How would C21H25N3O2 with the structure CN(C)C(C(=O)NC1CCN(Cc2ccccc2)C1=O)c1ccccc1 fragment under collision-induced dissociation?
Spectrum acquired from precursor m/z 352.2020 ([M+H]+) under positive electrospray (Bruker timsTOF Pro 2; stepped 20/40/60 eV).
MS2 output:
```text
91.055, 21 C7H7+
118.066, 3 C8H8N+
134.097, 100 C9H12N+
279.150, 6 C18H19N2O+
307.145, 5 C19H19N2O2+
352.203, 19 C21H26N3O2+
```
